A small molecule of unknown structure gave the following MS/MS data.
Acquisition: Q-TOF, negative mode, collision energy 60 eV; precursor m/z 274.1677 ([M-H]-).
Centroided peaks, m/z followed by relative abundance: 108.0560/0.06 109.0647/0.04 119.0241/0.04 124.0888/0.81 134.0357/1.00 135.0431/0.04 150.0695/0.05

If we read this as [M-H]-, the neutral should be 274.1677 + 1.0073 = 275.1750 Da.
Filtering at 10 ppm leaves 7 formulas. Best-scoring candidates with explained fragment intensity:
C14H21N5O +1.3 ppm, 98%
C9H21F4N5 +6.1 ppm, 51%
C13H25NO5 +6.2 ppm, 47%
Of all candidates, C14H21N5O explains the product ions best (+1.3 ppm, RDBE 7).
Can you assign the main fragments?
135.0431 C6H5N3O-, loss of C8H15N2
134.0357 C6H4N3O-, loss of C8H16N2
124.0888 C6H10N3-, loss of C8H10N2O
119.0241 C6H3N2O-, loss of C8H17N3
108.0560 C5H6N3-, loss of C9H14N2O
These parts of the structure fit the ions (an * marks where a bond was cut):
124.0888 *Nc1cc(C(C)C)n[nH]1
The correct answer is N-[3-(propan-2-yl)-1H-pyrazol-5-yl]-2-(1,3,5-trimethyl-1H-pyrazol-4-yl)acetamide, C14H21N5O, SMILES Cc1nn(C)c(C)c1CC(=O)Nc1cc(C(C)C)n[nH]1.
